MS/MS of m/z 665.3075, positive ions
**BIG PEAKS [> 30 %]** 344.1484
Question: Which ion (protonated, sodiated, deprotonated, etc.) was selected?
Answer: [2M+Na]+
Question: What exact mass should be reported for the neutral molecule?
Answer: 321.1590
Question: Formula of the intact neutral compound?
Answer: C18H19N5O
Question: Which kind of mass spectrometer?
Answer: Bruker timsTOF Pro 2
Question: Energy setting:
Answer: 20/40/60 eV combined
Question: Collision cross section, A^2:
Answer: 235.2
